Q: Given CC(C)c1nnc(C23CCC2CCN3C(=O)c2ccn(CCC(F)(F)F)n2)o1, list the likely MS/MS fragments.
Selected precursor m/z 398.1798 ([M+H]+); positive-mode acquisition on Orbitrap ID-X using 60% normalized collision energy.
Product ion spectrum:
    add_peak(77.0196, 2) C3H3F2+
    add_peak(79.0541, 4) C6H7+
    add_peak(94.0649, 4) C6H8N+
    add_peak(95.0238, 30) C4H3N2O+
    add_peak(107.0490, 3) C7H7O+
    add_peak(121.0759, 8) C7H9N2+
    add_peak(179.1178, 3) C10H15N2O+
    add_peak(191.0428, 47) C7H6F3N2O+
    add_peak(191.1179, 2) C11H15N2O+
    add_peak(209.0534, 100)
